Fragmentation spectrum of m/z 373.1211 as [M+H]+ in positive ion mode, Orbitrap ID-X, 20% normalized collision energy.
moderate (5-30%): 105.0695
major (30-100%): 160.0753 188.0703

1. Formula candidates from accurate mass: C16H18F2N2O6 (+1.4 ppm), C19H20N2O4S (-1.5 ppm), C10H22FN6O4PS (-1.8 ppm), C13H22ClF5O4 (+3.1 ppm); 68 CHNOPSFCl formulas within 5 ppm
2. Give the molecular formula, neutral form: C19H20N2O4S
3. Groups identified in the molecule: amide, lactam, sulfonamide, benzene ring
4. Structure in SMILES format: Cc1ccccc1CS(=O)(=O)NC(=O)CN1CCc2ccccc2C1=O
